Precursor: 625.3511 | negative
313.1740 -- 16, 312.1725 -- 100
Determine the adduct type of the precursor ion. [2M-H]-. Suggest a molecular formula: C18H23N3O2. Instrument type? Bruker timsTOF Pro 2. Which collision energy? 20 eV. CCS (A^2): 260.4.
